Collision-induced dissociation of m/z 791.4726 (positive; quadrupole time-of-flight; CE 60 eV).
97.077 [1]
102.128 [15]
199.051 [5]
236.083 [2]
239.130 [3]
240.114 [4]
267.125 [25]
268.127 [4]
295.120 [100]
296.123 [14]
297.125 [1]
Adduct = [2M+H]+
Formula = C22H29N5O2
Fragments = 295.120 C16H15N4O2+, 267.125 C15H15N4O+, 240.114 C14H14N3O+, 239.130 C14H15N4+, 199.051 C11H7N2O2+, 102.128 C6H16N+
Smiles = CCCN(C(=O)c1ccccc1NCc1cc(-c2cnn(C)c2C)no1)C(C)C
